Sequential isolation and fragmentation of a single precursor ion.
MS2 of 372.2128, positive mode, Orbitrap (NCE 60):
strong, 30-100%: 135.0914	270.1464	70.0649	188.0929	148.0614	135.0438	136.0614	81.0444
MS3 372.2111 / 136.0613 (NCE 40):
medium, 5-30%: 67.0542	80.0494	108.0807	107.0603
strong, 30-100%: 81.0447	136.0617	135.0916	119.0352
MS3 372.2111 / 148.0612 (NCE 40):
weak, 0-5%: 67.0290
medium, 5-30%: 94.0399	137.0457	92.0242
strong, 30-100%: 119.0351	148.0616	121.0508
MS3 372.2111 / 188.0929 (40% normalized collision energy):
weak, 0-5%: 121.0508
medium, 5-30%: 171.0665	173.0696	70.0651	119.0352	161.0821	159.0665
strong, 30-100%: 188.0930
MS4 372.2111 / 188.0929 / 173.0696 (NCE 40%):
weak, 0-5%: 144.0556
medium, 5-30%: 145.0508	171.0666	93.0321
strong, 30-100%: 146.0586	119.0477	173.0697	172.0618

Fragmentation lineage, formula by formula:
C18H26N7O2+, minus C12H20N2O2 gives C6H6N5+
C18H26N7O2+, minus C9H16N2O2 gives C9H10N5+, minus CH3 gives C8H7N5+
ADDUCT	[M+H]+
FORMULA	C18H25N7O2
SMILES	c1(N2CCCC(c3ccn[nH]3)C2)ncnc2c1ncn2CC(C)(CO)CO
